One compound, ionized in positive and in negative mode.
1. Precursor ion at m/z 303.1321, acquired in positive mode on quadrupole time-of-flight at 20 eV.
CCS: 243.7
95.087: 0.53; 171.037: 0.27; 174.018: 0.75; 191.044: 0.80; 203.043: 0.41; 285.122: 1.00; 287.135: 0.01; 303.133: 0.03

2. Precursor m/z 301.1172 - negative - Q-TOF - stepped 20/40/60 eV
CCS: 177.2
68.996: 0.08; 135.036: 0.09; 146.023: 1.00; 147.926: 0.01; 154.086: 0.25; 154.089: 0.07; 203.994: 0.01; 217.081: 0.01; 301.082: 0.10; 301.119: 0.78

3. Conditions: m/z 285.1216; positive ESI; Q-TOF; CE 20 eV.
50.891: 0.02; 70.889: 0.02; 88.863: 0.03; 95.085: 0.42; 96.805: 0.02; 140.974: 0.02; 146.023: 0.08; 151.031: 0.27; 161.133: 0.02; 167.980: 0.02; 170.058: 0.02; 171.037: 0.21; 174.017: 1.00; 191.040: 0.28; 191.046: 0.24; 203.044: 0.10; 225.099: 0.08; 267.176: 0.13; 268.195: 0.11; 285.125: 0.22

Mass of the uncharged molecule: 302.1248 from 303.1321 as [M+H]+; 302.1245 from 301.1172 as [M-H]-; 302.1249 from 285.1216 as [M+H-H2O]+.
formula: C14H17F3N2O2
fragments: from the [M+H-H2O]+ precursor, 191.040 C10H5F2N2+, 174.017 C7H3F3NO+, 171.037 C7H5F2N2O+, 151.031 C7H4FN2O+, 95.085 C7H11+
smiles: O=C(NCC(O)C1CCCC1)c1cccnc1C(F)(F)F
name: N-(2-cyclopentyl-2-hydroxyethyl)-2-(trifluoromethyl)pyridine-3-carboxamide
